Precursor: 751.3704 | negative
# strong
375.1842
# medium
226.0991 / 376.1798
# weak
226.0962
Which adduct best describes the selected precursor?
[2M-H]-
What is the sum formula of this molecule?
C22H24N4O2
Formula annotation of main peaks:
375.1842 C22H23N4O2-; 226.0991 C13H12N3O-
IHD?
13
SMILES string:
Cc1cccc(C)c1NC(=O)CN(C)C(=O)c1ccc(Cn2cccn2)cc1
Instrument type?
Bruker timsTOF Pro 2
Collision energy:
stepped 20/40/60 eV
